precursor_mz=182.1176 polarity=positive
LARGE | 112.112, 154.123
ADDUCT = [M+H-H2O]+
FORMULA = C10H17NO3
FRAGMENTS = 154.123 C9H16NO+; 112.112 C7H14N+
SMILES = CC(=O)NC1(C(=O)O)CCCCCC1
NAME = 1-acetamidocycloheptane-1-carboxylic acid
INSTRUMENT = Orbitrap ID-X
COLLISION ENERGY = NCE 15
